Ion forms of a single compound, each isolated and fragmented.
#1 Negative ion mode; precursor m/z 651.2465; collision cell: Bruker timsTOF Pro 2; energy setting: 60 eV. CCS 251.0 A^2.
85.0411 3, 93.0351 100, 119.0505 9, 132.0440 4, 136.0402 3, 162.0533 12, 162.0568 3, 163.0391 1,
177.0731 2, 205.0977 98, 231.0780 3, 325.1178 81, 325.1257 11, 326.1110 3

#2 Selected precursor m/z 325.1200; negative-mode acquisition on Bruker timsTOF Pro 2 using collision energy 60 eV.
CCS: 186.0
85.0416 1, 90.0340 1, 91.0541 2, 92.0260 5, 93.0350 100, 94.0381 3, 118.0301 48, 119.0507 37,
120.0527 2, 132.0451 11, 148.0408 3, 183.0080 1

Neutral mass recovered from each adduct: 326.1269 from 651.2465 as [2M-H]-, 326.1273 from 325.1200 as [M-H]-.
FORMULA	C18H18N2O4
FRAGMENTS	from the [2M-H]- precursor, 325.1178 C18H17N2O4-; 205.0977 C11H13N2O2-; 132.0440 C8H6NO-; 119.0505 C8H7O-; 93.0351 C6H5O-
SMILES	c1(O)ccc(C(=O)NCCNC(=O)c2ccc3c(c2)COC3)cc1
